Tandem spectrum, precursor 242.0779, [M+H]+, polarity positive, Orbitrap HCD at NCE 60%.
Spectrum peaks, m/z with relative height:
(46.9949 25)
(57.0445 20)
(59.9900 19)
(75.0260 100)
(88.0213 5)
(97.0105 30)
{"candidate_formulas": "C10H15N3S2 (-0.5 ppm), C9H11N3O5 (+3.1 ppm), C8H16ClNO5 (-4.5 ppm); 12 CHNOPSFCl formulas within 5 ppm", "formula": "C10H15N3S2", "smiles": "CCSC1=NCN(Cc2cccs2)CN1"}
